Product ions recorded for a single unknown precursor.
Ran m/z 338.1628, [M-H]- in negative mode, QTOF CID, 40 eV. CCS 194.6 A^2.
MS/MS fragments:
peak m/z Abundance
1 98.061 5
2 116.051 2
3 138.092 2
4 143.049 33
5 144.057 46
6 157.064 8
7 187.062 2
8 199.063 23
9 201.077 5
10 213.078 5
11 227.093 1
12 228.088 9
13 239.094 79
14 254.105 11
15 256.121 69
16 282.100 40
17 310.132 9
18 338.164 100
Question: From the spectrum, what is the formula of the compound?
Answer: C18H21N5O2
Question: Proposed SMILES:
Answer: CC1CC1C(=O)NC1CCN(C(=O)c2ccc(-c3ncn[nH]3)cc2)C1
